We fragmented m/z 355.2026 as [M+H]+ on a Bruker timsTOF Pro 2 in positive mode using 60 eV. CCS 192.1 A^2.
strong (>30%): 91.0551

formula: C21H26N2O3
fragments: 91.0551 C7H7+
name: 2-(1-{[4-(benzyloxy)phenyl]methyl}-3-hydroxypiperidin-3-yl)acetamide
smiles: NC(=O)CC1(O)CCCN(Cc2ccc(OCc3ccccc3)cc2)C1
